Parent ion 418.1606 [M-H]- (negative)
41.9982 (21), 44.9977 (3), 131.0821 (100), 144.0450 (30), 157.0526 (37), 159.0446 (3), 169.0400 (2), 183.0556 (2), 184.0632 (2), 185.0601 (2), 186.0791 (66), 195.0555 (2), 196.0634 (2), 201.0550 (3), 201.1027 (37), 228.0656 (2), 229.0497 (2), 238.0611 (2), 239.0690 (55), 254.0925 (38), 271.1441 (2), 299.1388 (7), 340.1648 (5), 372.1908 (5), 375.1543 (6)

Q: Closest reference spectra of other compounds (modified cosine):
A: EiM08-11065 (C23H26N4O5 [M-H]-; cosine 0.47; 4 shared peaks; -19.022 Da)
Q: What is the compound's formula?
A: C20H25N3O7
Q: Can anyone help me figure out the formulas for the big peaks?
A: 299.1388 C17H19N2O3-; 131.0821 C5H11N2O2-; 41.9982 CNO-
Q: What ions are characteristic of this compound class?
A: 41.9982 = cyanate
Q: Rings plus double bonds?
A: 10
Q: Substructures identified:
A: carboxylic acid; amide; methoxy; urea; benzene ring
Q: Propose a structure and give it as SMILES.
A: COc1cc2oc(=O)cc(C)c2cc1CCC(=O)NC(CCCNC(N)=O)C(=O)O
Q: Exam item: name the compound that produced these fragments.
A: EiM08-08815
Q: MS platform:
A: Orbitrap ID-X, MSn scans merged into one pseudo-MS2
Q: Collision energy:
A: merged NCE 20/30/40/60
